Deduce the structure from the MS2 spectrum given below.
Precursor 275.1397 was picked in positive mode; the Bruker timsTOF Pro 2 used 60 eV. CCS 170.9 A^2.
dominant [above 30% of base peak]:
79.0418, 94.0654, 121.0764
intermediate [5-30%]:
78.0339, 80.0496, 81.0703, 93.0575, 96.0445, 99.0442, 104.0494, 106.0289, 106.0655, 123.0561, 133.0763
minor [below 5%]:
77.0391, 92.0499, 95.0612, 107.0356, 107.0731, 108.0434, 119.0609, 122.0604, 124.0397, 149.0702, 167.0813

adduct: [M+H]+
neutral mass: 274.1317
precursor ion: C15H19N2O3+
fragments: 121.0764 C7H9N2+, 99.0442 C5H7O2+, 96.0445 C5H6NO+, 94.0654 C6H8N+, 93.0575 C6H7N+, 80.0496 C5H6N+, 79.0418 C5H5N+, 78.0339 C5H4N+
formula: C15H18N2O3
rdbe: 8
groups: ester; amide; pyridine
smiles: O=C(NCCOC(=O)C1CC=CCC1)c1ccncc1
